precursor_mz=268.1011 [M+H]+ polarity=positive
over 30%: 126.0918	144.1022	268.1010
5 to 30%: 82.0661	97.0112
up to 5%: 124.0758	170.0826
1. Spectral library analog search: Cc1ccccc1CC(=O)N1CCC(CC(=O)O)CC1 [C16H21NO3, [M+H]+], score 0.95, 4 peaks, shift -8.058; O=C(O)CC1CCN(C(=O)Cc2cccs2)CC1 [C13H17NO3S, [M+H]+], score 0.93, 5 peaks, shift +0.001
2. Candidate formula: C13H17NO3S
3. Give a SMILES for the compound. O=C(O)CCC1CCN(C(=O)Cc2ccsc2)C1
4. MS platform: Bruker timsTOF Pro 2
5. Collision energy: 20 eV
6. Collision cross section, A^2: 159.8
